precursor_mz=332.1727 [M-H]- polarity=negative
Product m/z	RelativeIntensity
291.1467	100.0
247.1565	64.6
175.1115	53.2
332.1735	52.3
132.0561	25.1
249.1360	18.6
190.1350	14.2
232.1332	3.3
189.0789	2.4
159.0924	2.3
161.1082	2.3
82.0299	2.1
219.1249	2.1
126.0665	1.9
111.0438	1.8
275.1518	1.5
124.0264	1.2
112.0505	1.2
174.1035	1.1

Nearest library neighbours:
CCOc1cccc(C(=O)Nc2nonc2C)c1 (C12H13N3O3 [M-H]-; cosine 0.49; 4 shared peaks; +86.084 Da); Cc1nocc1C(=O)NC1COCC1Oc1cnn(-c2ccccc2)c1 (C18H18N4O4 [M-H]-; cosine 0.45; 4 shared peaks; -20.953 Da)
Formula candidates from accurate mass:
C14H25F2N5S (+0.3 ppm), C16H23N5O3 (-0.3 ppm), C8H25ClFN9O2 (-1.2 ppm), C13H27ClF3N3O (+1.5 ppm), C11H23F4N5O2 (+3.6 ppm); 21 CHNOPSFCl formulas within 10 ppm
Molecular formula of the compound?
C16H23N5O3
Functional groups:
amide
Give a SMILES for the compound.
Cc1nocc1C(=O)NC1CCCCC1Cc1nn(C)c(=O)n1C
MS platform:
Bruker timsTOF Pro 2
Which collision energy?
stepped 20/40/60 eV
CCS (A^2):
182.2
